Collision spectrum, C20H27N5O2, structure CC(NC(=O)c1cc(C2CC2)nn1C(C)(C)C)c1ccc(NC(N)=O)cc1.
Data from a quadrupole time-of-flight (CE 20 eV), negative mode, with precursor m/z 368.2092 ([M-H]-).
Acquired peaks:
mz 118.064, i 34
mz 118.066, i 113, ann C8H8N-
mz 161.073, i 999, ann C9H9N2O-
mz 163.123, i 44, ann C10H15N2-
mz 206.130, i 300, ann C11H16N3O-
mz 368.208, i 565, ann C20H26N5O2-
